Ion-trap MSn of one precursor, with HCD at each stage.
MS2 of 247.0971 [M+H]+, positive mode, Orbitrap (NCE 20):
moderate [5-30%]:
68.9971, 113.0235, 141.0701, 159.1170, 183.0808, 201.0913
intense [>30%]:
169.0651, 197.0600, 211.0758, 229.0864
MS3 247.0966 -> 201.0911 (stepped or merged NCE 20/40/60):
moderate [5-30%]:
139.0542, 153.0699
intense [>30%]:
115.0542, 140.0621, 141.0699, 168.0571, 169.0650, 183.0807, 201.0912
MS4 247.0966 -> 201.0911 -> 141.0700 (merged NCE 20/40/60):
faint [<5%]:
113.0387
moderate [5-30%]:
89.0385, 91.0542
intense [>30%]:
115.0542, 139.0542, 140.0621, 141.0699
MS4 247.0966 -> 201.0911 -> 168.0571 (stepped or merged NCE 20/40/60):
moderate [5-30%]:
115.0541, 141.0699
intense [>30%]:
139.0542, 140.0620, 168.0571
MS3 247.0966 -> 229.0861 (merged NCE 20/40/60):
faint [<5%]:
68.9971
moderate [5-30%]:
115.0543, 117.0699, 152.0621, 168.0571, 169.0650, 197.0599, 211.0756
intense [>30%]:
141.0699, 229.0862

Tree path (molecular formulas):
C14H15O4+ -(CH2O2)-> C13H13O2+ -(C2H4O2)-> C11H9+
C14H15O4+ -(CH2O2)-> C13H13O2+ -(CH5O)-> C12H8O+
C14H15O4+ -(H2O)-> C14H13O3+
Composition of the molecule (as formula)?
C14H14O4
Enter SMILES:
COC1=CC(=O)OC(C=Cc2ccccc2)C1O
